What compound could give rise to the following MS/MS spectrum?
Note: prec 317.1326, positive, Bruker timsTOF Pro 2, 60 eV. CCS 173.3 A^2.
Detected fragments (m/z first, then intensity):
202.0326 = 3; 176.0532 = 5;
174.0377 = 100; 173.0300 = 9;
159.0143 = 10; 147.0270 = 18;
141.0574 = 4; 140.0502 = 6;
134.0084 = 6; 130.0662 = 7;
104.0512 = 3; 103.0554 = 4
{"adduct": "[M+H]+", "formula": "C17H20N2O2S", "name": "N-{[1-(hydroxymethyl)cyclopropyl]methyl}-N-methyl-3-(4-methyl-1,3-thiazol-2-yl)benzamide", "smiles": "OCC1(CN(C)C(=O)c2cccc(-c3nc(C)cs3)c2)CC1"}
